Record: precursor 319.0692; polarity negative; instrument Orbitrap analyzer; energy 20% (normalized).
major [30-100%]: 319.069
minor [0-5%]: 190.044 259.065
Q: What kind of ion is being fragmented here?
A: [M-H]-
Q: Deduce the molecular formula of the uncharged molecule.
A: C14H16N4OS2
Q: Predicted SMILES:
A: Cc1nc(Nc2ccccn2)sc1C(=O)N1CCSCC1
Q: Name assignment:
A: N-[4-METHYL-5-(THIOMORPHOLINE-4-CARBONYL)-1,3-THIAZOL-2-YL]PYRIDIN-2-AMINE
